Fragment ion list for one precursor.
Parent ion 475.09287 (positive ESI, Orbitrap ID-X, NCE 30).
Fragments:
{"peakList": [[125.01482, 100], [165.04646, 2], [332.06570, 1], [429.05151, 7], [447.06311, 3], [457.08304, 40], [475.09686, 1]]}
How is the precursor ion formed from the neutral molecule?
[M+H]+
Theoretical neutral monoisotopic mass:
474.0862
Parent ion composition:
C22H21Cl2N4O4+
Assigned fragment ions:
457.08304 C22H19Cl2N4O3+, 429.05151 C20H15Cl2N4O3+, 125.01482 C7H6Cl+
Note: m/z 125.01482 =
C7H6Cl+
NEUTRAL_LOSSES:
H2O (water) to 457.08304
Which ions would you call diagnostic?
125.01482 = chlorobenzyl
State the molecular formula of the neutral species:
C22H20Cl2N4O4
Equivalents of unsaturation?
14
Which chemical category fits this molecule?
Purines and purine derivatives
What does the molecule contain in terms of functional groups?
alcohol; benzene ring; imidazole; pyrimidine; aryl chloride
Give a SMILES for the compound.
Cn1c(=O)n(CCCO)c(=O)c2c1nc(Oc1cccc(Cl)c1)n2Cc1ccc(Cl)cc1
